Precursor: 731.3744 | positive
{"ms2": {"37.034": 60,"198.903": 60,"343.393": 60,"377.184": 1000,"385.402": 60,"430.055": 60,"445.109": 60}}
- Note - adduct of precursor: [2M+Na]+
- Which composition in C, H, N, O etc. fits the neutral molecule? C17H22N8O
- What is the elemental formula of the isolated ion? C34H44N16NaO2+
- Which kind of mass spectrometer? Bruker timsTOF Pro 2
- Energy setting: 60 eV
- Collision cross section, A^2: 272.6
